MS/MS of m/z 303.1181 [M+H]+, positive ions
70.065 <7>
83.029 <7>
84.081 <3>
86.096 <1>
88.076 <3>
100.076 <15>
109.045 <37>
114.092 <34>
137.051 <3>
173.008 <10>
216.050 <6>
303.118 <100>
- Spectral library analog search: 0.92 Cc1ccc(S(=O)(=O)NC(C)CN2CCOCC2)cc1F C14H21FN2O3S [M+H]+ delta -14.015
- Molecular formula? C13H19FN2O3S
- Assign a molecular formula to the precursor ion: C13H20FN2O3S+
- Which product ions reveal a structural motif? 109.045 = fluorobenzyl, 100.076 = methylene-morpholinium
- Candidate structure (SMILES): C1CN(CCNS(=O)(=O)c2ccc(F)c(C)c2)CCO1
- MS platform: Bruker timsTOF Pro 2
- Energy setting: 20/40/60 eV combined
- Collision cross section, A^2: 166.3
